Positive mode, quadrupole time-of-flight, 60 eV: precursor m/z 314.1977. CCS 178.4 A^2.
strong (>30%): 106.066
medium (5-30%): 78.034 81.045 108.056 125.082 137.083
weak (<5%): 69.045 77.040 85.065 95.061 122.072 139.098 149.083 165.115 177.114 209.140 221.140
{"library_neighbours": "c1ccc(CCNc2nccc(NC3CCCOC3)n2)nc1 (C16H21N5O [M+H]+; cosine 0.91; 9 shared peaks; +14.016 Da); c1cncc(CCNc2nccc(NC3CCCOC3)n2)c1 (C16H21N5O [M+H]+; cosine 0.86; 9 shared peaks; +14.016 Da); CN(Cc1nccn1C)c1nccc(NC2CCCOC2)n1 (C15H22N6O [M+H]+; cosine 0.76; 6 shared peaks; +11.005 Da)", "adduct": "[M+H]+", "candidate_formulas": "C17H23N5O (+0.5 ppm), C13H28FNO6 (+1.1 ppm), C15H28N3O2P (-4.8 ppm), C12H29FN3O3P (-8.4 ppm), C17H28FNOS (+9.1 ppm); 18 CHNOPSFCl formulas within 10 ppm", "formula": "C17H23N5O", "smiles": "CN(CCc1ccccn1)c1nccc(NC2CCCOC2)n1"}
